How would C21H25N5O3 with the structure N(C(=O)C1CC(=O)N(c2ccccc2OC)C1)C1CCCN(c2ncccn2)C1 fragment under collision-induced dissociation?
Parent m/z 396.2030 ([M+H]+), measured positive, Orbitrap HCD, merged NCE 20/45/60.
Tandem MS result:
# big peaks [>30%]
134.0712 [C7H8N3+] / 136.0756 [C8H10NO+] / 162.1026 [C9H12N3+] / 396.2027 [C21H26N5O3+]
# mid-size peaks [5-30%]
108.0554 [C5H6N3+] / 120.0443 [C7H6NO+] / 121.0521 [C7H7NO+] / 261.1348 [C13H17N4O2+]
